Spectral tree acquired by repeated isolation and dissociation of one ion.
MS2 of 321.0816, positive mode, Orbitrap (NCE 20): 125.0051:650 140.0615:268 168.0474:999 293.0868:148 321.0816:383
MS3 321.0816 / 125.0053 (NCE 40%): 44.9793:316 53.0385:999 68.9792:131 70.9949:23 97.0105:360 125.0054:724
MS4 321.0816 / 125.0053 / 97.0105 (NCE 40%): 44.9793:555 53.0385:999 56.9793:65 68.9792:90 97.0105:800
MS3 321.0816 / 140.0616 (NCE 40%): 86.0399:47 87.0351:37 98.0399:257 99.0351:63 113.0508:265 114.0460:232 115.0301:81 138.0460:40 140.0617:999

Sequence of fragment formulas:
C14H14FN4O2S+, minus C8H9FN4O gives C6H5OS+, minus CO gives C5H5S+
C14H14FN4O2S+, minus C8H7NO2S gives C6H7FN3+
1. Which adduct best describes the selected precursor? [M+H]+
2. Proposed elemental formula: C14H13FN4O2S
3. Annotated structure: c1(C(=O)N2CCN(c3ncc(F)cn3)C(=O)C2)cc(C)cs1
4. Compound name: 1-(5-fluoropyrimidin-2-yl)-4-(4-methylthiophene-2-carbonyl)piperazin-2-one
